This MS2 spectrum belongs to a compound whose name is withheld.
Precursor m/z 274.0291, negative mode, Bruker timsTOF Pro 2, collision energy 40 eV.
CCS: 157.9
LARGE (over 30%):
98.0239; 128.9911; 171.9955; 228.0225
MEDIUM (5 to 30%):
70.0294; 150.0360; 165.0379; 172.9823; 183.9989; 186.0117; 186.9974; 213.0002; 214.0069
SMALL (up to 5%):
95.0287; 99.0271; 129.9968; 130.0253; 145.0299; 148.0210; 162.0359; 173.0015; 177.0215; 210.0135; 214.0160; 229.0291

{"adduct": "[M-H]-", "neutral_mass": "275.0361", "precursor_ion": "C11H10ClFNO4-", "fragments": "228.0225 C10H8ClFNO2-, 213.0002 C9H5ClFNO2-, 183.9989 C8H4ClFNO-, 171.9955 C10H3ClN-, 150.0360 C8H5FNO-, 128.9911 C6H3ClF-, 98.0239 C4H4NO2-, 70.0294 C3H4NO-", "neutral_losses": "CH2O2 (formic acid (or H2O + CO)) to 228.0225", "formula": "C11H11ClFNO4", "rdbe": "6", "groups": "carboxylic acid, amide, alcohol, benzene ring, aryl fluoride, aryl chloride", "smiles": "OC(C)(CNC(=O)c1ccc(F)c(Cl)c1)C(=O)O"}
